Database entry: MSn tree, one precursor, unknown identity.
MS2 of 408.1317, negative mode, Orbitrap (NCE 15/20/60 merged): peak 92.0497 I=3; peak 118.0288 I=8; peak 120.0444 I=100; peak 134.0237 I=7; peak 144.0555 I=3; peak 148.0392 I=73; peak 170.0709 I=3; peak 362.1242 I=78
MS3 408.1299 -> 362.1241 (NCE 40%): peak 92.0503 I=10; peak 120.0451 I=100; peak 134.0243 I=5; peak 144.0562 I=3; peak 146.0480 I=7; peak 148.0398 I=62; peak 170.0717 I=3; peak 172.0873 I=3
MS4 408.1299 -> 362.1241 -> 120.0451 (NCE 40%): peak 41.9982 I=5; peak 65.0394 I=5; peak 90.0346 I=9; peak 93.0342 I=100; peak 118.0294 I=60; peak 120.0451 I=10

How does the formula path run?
C20H18N5O5- -(CH2O2)-> C19H16N5O3- -(C12H10N4O2)-> C7H6NO-
adduct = [M+HCOO]-
formula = C19H17N5O3
smiles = Cn1nc(-c2cccnc2)cc1CNC(=O)Cn1c(=O)oc2ccccc21
